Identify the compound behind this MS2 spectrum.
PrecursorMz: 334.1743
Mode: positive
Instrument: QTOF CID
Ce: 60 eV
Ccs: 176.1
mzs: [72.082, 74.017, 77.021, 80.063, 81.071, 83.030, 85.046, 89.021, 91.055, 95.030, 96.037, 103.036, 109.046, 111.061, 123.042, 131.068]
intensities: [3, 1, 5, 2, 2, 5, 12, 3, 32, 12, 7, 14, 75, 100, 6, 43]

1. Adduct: [M+H]+
2. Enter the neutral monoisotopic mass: 333.1664
3. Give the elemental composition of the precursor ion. C15H23F3N3O2+
4. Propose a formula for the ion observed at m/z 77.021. C3H3F2+
5. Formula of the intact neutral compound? C15H22F3N3O2
6. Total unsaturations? 5
7. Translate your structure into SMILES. Cc1noc(C(NC(=O)C2CCCC(C(F)(F)F)C2)C(C)C)n1
